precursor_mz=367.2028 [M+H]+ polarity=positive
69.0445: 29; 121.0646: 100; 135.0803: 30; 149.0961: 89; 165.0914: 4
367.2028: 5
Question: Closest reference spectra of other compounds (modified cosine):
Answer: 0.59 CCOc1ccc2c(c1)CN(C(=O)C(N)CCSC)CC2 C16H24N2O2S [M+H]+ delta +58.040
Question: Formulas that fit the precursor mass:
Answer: C15H32ClN4O2P (+1.0 ppm), C19H33ClF2S (-1.2 ppm), C12H27FN8O2S (-1.8 ppm), C22H26N2O3 (+3.2 ppm), C14H27F5N2O3 (+3.7 ppm); 26 CHNOPSFCl formulas within 5 ppm
Question: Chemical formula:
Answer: C22H26N2O3
Question: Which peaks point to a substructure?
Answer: 121.0646 = methoxybenzyl
Question: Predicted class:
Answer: Benzylethers
Question: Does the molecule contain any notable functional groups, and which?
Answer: methoxy, benzene ring, imidazole
Question: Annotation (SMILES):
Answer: COc1ccc(CCCOC(Cn2ccnc2)c2ccc(OC)cc2)cc1
Question: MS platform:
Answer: Orbitrap ID-X
Question: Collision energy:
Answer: 30% (normalized)
